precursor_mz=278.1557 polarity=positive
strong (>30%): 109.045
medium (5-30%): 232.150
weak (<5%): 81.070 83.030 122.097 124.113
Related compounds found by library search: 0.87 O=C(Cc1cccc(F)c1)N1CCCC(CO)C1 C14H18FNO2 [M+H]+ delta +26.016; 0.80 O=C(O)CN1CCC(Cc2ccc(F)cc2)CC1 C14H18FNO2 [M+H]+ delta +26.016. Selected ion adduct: [M+H]+. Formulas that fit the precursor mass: C13H21F2NO3 (-1.9 ppm), C16H20FNO2 (+2.2 ppm), C11H21ClFN5 (+5.3 ppm), C11H20F5NO (+6.9 ppm); 12 CHNOPSFCl formulas within 10 ppm. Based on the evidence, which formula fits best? C16H20FNO2. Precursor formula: C16H21FNO2+. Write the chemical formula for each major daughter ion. 232.150 C15H19FN+; 109.045 C7H6F+. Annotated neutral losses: CH2O2 (formic acid (or H2O + CO)) to 232.150. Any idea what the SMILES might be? O=C(O)C1CC2CCCCC2N1Cc1ccccc1F. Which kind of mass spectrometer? Bruker timsTOF Pro 2. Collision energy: 40 eV. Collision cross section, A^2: 157.8.
